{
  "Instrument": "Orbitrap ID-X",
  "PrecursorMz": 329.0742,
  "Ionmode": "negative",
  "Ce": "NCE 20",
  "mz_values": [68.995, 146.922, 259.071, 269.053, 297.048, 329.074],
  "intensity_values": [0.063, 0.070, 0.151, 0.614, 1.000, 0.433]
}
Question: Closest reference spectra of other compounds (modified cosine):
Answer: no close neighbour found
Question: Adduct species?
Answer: [M-H]-
Question: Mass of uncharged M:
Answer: 330.0827
Question: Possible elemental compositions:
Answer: C13H16F5O2P (+2.0 ppm), C20H14N2OS (-3.7 ppm), C14H13F3N2O4 (-3.8 ppm); 43 CHNOPSFCl formulas within 5 ppm
Question: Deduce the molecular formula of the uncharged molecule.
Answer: C14H13F3N2O4
Question: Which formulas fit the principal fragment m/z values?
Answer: 297.048 C13H8F3N2O3-, 269.053 C12H8F3N2O2-, 259.071 C11H10F3N2O2-, 68.995 CF3-
Question: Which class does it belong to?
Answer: Organoheterocyclic compounds > Azoles > Pyrazoles
Question: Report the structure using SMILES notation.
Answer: COC(=O)C(O)(c1c(C)[nH]n(-c2ccccc2)c1=O)C(F)(F)F
